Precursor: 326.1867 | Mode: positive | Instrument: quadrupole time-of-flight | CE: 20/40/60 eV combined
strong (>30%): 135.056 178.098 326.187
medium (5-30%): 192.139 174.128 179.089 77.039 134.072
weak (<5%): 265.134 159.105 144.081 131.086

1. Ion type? [M+H]+
2. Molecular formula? C19H23N3O2
3. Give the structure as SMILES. c1c(C)ccc(C2CN(C(=O)c3n[nH]c4c3CCC4)CCO2)c1C
